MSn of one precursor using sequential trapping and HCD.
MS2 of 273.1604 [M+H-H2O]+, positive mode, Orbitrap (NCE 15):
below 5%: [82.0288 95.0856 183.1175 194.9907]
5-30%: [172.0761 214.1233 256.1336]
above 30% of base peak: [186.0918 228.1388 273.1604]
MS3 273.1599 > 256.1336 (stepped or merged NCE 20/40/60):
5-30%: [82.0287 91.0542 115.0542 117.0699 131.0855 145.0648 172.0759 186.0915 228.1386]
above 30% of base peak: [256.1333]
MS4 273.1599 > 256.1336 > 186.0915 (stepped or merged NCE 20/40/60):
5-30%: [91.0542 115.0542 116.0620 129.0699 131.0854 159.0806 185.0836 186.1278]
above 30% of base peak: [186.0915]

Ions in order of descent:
C16H21N2O2+ -(H3N)-> C16H18NO2+ -(C4H6O)-> C12H12NO+
From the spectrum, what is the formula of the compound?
C16H22N2O3
Compound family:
Fatty Acyls / Fatty amides
Suggested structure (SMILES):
CC(=CC=CC=CCc1cnco1)C(O)C(C)(C)C(N)=O
Title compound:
Phthoxazolin
Source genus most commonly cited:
Streptomyces
